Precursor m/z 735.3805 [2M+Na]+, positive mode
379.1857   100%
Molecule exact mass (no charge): 356.1961. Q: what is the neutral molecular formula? C18H24N6O2. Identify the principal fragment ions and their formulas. 379.1857 C18H24N6NaO2+. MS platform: Bruker timsTOF Pro 2. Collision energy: stepped 20/40/60 eV. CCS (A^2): 268.0.
